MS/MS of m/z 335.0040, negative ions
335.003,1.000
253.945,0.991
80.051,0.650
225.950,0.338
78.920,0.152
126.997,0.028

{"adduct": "[M-H]-", "formula": "C14H13BrN2O3", "precursor_ion": "C14H12BrN2O3-", "fragments": "253.945 C9H5BrNO3-, 225.950 C8H5BrNO2-, 80.051 C5H6N-", "smiles": "N#CC1(C(=O)NCc2cc(Br)c3c(c2)OCO3)CCC1", "instrument": "Bruker timsTOF Pro 2", "collision_energy": "20 eV", "ccs": "173.0"}
